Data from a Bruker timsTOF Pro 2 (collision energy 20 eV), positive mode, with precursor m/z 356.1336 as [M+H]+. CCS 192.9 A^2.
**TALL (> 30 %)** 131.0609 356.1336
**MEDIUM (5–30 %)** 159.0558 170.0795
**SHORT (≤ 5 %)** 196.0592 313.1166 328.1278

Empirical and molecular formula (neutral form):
C15H16F3N5O2
Annotated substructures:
amide; benzene ring; morpholine; trifluoromethyl
Deduced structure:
CC1C(C(F)(F)F)OCCN1C(=O)Cc1ccc(-n2cnnn2)cc1
